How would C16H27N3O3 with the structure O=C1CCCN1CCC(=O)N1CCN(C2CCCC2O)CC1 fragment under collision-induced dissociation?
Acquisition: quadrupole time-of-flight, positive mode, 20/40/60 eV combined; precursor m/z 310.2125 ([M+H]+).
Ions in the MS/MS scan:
Large [>30%]: [98.0603 [C5H8NO+]; 140.0710 [C7H10NO2+]; 310.2134 [C16H28N3O3+]]
Medium [5-30%]: [70.0655 [C4H8N+]; 171.1495 [C9H19N2O+]]
Small [<5%]: [69.0336 [C4H5O+]; 182.1179 [C10H16NO2+]; 225.1602 [C12H21N2O2+]]
